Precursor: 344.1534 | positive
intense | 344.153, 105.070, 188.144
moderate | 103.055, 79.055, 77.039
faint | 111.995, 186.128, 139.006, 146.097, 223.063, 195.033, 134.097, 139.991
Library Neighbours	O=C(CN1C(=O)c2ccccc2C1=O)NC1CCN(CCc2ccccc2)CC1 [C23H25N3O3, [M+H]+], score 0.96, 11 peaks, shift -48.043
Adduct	[M+H]+
Formula	C19H22ClN3O
Smiles	O=C(NC1CCN(CCc2ccccc2)CC1)c1cc(Cl)ccn1
Instrument	Bruker timsTOF Pro 2
Collision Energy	stepped 20/40/60 eV
Ccs	180.1
